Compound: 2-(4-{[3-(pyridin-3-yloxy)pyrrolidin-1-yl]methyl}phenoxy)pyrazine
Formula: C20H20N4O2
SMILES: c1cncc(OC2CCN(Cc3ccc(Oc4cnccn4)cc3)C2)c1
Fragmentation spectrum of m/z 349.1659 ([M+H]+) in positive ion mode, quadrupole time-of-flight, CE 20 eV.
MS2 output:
ABUNDANT (30-100%) at m/z 349.165 [C20H21N4O2+], 185.072 [C11H9N2O+].
LESS ABUNDANT (5-30%) at m/z 254.129 [C15H16N3O+], 157.077 [C10H9N2+].
LOW ABUNDANCE (0-5%) at m/z 274.119.
